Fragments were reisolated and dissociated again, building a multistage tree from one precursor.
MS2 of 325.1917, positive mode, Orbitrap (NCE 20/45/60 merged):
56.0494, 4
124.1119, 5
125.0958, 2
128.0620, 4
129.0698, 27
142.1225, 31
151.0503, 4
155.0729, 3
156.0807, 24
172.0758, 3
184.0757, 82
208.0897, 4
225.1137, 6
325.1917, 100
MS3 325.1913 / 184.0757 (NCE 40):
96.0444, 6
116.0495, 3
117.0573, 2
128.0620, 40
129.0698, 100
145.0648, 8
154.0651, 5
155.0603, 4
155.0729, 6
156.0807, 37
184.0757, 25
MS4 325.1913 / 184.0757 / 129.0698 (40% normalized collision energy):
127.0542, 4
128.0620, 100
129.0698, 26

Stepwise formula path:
C20H25N2O2+, minus C8H15NO gives C12H10NO+, minus C2HNO gives C10H9+
adduct: [M+H]+
formula: C20H24N2O2
smiles: c1c(C(=O)N2CCC(CC)(CO)CC2)cncc1-c1ccccc1
